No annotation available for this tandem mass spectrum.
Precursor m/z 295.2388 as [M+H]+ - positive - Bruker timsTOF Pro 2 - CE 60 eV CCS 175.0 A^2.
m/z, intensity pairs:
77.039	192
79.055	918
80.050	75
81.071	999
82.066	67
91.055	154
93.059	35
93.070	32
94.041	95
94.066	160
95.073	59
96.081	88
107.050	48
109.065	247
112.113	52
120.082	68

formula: C17H30N2O2
smiles: CCOC1CC(N(C)C(=O)C2CC23CCNCC3)C1(C)C
